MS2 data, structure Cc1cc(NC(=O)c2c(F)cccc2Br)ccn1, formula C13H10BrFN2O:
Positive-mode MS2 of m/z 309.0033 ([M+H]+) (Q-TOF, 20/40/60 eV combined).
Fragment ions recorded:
S (> 30 %): m/z 110.0605 172.9404 200.9359 309.0038
M (5–30 %): m/z 94.0225
W (≤ 5 %): m/z 122.0167 152.9335 199.9514
